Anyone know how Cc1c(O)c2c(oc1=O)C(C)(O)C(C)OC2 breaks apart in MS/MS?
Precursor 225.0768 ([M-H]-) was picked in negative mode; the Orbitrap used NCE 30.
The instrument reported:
major, >30%: 137.0605 [C8H9O2-] | moderate, 5-30%: 109.0656 [C7H9O-] 119.0500 [C8H7O-] 181.0866 [C10H13O3-] 225.0761 [C11H13O5-] | minor, <5%: 122.0371 [C7H6O2-] 139.0398 [C7H7O3-] 153.0555 [C8H9O3-] 181.0502 [C9H9O4-]
